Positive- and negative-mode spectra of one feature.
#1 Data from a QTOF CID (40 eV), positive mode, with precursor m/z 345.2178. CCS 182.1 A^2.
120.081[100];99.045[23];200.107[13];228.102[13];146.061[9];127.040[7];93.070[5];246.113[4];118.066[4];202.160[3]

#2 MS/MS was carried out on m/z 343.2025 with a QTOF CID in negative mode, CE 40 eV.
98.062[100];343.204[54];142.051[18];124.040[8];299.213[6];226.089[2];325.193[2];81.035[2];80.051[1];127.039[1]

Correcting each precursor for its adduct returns 344.2105 from 345.2178 as [M+H]+; 344.2098 from 343.2025 as [M-H]-.
{"formula": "C20H28N2O3", "fragments": "from the [M+H]+ precursor, 228.102 C14H14NO2+, 200.107 C13H14NO+, 146.061 C9H8NO+, 120.081 C8H10N+, 99.045 C5H7O2+", "smiles": "CC1CCCCN1Cc1ccccc1CNC(=O)C1CC(C(=O)O)C1"}
